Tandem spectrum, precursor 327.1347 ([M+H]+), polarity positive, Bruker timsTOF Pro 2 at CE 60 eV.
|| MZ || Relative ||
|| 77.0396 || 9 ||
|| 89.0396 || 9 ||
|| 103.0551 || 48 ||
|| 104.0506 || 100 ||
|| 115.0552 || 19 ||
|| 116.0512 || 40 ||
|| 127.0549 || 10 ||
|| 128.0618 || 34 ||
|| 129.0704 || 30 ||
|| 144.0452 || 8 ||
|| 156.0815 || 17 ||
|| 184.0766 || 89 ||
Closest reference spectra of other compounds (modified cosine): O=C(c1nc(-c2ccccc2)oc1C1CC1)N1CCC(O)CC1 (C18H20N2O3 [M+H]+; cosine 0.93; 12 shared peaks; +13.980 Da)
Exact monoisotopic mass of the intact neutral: 326.1267
Which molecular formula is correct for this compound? C18H18N2O4
What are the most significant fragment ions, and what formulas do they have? 184.0766 C12H10NO+; 156.0815 C11H10N+; 144.0452 C9H6NO+; 116.0512 C8H6N+; 77.0396 C6H5+
What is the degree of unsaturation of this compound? 11
Any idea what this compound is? 1-(5-cyclopropyl-2-phenyl-1,3-oxazole-4-carbonyl)pyrrolidine-2-carboxylic acid
Annotation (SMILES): O=C(O)C1CCCN1C(=O)c1nc(-c2ccccc2)oc1C1CC1
